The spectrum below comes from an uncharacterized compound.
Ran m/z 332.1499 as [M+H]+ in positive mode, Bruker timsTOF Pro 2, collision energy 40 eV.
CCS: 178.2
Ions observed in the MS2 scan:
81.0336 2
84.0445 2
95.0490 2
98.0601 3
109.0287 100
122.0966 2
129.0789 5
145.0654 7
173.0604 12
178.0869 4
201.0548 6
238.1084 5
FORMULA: C18H21NO5
GROUPS: amide; methoxy; benzene ring; morpholine; furan
SMILES: COCC1CN(C(=O)c2occc2COc2ccccc2)CCO1
